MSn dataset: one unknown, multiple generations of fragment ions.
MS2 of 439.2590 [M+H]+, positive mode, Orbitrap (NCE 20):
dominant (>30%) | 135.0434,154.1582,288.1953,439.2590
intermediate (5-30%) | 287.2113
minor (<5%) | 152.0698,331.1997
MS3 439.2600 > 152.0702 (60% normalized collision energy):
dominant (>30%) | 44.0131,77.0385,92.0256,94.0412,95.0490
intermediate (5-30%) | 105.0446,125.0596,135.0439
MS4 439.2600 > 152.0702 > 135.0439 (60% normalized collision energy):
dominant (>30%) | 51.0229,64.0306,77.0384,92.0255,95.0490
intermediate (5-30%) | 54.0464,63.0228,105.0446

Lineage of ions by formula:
C26H35N2O4+ -(C18H25NO2)-> C8H10NO2+ -(H3N)-> C8H7O2+
Molecular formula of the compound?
C26H34N2O4
Predicted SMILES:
COc1ccc(C(=O)NCC2(C)CC(NC(=O)c3ccc(OC)cc3)CC(C)(C)C2)cc1
Known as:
4-methoxy-N-(3-{[(4-methoxybenzoyl)amino]methyl}-3,5,5-trimethylcyclohexyl)benzamide
